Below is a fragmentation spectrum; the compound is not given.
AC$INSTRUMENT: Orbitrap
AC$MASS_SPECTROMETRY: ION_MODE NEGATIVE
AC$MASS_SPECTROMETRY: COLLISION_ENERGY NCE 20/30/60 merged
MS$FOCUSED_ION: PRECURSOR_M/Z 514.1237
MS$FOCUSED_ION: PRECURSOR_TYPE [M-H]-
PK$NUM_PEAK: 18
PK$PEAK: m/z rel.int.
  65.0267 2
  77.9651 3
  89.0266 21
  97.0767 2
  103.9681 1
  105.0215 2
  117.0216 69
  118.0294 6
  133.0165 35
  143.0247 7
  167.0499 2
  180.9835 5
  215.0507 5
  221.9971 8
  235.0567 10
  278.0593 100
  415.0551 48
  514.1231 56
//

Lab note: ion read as [M-H]-, so M = 514.1237 + 1.0073 = 515.1310 Da.
Formula: C25H23F2N3O5S, -3.2 ppm, RDBE 15 (one of 238 candidates at 5 ppm).
Taking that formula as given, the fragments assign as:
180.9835 C7H3NO3S-, loss of C18H19F2N2O2
118.0294 C7H4NO-, loss of C18H18F2N2O4S
117.0216 C7H3NO-, loss of C18H19F2N2O4S
89.0266 C6H3N-, loss of C19H19F2N2O5S
Assigned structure C(=O)(NC(C)(C)C)NS(=O)(=O)c1cc(C#N)ccc1Oc1cccc(-c2ccc(OC(F)F)cc2)c1; molecular formula C25H23F2N3O5S.
